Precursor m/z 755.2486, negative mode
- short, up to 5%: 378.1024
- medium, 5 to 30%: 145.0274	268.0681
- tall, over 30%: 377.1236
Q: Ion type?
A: [2M-H]-
Q: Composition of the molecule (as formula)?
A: C21H16F2N4O
Q: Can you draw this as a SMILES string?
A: O=C(NC(Cc1cccc(F)c1)c1cccc(F)c1)c1cnc2[nH]cnc2c1
Q: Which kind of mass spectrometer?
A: Bruker timsTOF Pro 2
Q: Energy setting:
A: stepped 20/40/60 eV
Q: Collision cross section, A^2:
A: 274.0
